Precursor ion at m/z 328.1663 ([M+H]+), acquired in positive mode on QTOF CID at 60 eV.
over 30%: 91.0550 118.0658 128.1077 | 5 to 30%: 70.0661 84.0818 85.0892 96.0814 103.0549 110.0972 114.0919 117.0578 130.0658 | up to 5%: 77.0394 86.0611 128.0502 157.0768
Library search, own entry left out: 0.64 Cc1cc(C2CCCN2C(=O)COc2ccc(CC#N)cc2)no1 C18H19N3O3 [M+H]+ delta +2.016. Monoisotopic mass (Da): 327.1583. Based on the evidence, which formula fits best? C18H21N3O3. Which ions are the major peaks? 128.1077 C7H14NO+; 110.0972 C7H12N+; 96.0814 C6H10N+; 84.0818 C5H10N+; 70.0661 C4H8N+. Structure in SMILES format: CC1CN(C(=O)Cn2cncc(-c3ccccc3)c2=O)CC(C)O1.
